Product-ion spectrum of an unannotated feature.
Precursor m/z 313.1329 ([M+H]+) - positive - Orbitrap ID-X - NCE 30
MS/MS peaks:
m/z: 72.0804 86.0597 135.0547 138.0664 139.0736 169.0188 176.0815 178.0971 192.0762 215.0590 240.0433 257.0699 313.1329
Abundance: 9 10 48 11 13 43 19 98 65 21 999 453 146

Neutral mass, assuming [M+H]+: 313.1329 - 1.0073 = 312.1256 Da.
Filtering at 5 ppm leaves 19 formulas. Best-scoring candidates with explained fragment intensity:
C13H20N4O3S 0.0 ppm, 100%
C11H14F2N8O -0.8 ppm, 94%
C8H21ClN8OS +2.8 ppm, 97%
C13H18ClFN6 -3.0 ppm, 90%
The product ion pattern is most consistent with C13H20N4O3S (mass error 0.0 ppm, RDBE 6).
Peak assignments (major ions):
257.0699 C9H13N4O3S+, loss of C4H8
240.0433 C9H10N3O3S+, loss of C4H11N
178.0971 C9H12N3O+, loss of C4H9NO2S
These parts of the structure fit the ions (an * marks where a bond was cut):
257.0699 *NS(=O)(=O)c1c(C)[nH]c(C)c1-c1nnc(C)o1
240.0433 *S(=O)(=O)c1c(C)[nH]c(C)c1-c1nnc(C)o1
178.0971 *c1c(C)[nH]c(C)c1-c1nnc(C)o1
Which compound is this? N-(BUTAN-2-YL)-2,5-DIMETHYL-4-(5-METHYL-1,3,4-OXADIAZOL-2-YL)-1H-PYRROLE-3-SULFONAMIDE, C13H20N4O3S, SMILES CCC(C)NS(=O)(=O)c1c(C)[nH]c(C)c1-c1nnc(C)o1.
